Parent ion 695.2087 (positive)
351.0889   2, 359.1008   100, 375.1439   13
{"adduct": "[2M+Na]+", "neutral_mass": "336.1110", "formula": "C19H16N2O4", "fragments": "359.1008 C19H16N2NaO4+", "instrument": "Bruker timsTOF Pro 2", "collision_energy": "20 eV", "ccs": "247.3"}
